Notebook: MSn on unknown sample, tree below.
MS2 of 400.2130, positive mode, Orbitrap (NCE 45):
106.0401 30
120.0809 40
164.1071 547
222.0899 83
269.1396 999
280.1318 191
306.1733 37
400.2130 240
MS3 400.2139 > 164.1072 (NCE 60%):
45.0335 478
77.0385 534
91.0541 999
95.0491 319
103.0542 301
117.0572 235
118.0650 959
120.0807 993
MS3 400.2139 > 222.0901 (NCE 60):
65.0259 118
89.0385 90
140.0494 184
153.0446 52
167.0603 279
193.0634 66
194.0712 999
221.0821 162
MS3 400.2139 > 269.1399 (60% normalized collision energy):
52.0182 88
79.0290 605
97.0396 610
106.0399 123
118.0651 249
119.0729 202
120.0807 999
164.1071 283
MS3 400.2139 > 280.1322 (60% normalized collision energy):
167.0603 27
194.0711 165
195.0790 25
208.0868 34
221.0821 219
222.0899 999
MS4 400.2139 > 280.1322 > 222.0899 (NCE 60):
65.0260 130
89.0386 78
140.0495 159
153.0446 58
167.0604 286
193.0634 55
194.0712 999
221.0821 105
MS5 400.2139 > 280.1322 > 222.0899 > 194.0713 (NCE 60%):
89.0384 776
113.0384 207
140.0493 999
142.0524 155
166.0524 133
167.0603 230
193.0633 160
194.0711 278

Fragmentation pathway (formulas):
C24H26N5O+ -(C14H12N4)-> C10H14NO+
C24H26N5O+ -(C8H10N)-> C16H16N4O+ -(C3H6O)-> C13H10N4+ -(CH2N)-> C12H8N3+
Adduct: [M+H]+
Formula: C24H25N5O
Name: N-(3,5-DIMETHYLPHENYL)-2-[4-(MORPHOLIN-4-YL)PHENYL]IMIDAZO[1,2-A]PYRAZIN-3-AMINE
Smiles: Cc1cc(C)cc(Nc2c(-c3ccc(N4CCOCC4)cc3)nc3cnccn23)c1
